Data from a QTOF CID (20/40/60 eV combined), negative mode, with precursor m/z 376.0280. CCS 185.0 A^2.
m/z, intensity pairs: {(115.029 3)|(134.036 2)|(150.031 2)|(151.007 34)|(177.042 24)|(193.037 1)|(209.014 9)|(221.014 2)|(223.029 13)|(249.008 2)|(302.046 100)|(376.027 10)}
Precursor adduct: [M-H]-. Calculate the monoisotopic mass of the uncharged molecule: 377.0349. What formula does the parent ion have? C15H11ClN5O3S-. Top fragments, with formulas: 223.029 C8H7N4O2S-, 209.014 C7H5N4O2S-, 177.042 C7H5N4O2-. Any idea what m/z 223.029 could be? C8H7N4O2S-. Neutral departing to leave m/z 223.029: C7H4ClNO. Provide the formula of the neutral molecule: C15H12ClN5O3S. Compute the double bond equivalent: 12. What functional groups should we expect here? amide; phenol; thioether; benzene ring; pyrimidine; aryl chloride. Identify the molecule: N-(3-chlorophenyl)-2-[(7-hydroxy-6-methyl-4-oxo-3,4-dihydropteridin-2-yl)sulfanyl]acetamide. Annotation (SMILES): c1(=O)[nH]c(SCC(=O)Nc2cccc(Cl)c2)nc2nc(O)c(C)nc12.
